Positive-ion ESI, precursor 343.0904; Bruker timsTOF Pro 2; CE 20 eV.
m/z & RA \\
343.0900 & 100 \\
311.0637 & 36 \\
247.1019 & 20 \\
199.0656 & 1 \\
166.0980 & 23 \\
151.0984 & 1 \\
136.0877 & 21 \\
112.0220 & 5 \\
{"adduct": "[M+H]+", "formula": "C13H18N4O3S2", "fragments": "311.0637 C12H15N4O2S2+, 166.0980 C8H12N3O+, 136.0877 C7H10N3+", "rdbe": "7", "smiles": "COCc1nc2n(n1)CCCC2NS(=O)(=O)c1ccc(C)s1"}
